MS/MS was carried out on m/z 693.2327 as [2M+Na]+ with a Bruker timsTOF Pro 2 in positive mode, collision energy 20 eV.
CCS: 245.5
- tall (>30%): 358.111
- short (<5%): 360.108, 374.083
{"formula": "C15H18FN5OS"}
